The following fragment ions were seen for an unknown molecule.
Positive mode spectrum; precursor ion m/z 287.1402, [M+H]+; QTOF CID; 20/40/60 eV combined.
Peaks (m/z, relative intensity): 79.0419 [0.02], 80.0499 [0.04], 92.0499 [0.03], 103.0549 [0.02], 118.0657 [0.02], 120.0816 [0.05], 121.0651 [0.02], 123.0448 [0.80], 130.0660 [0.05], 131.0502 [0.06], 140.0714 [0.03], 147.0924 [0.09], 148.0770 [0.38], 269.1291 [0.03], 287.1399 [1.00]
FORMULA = C16H18N2O3
SMILES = CCc1ccc(C(=O)NC2CCOC2c2cccnc2)o1
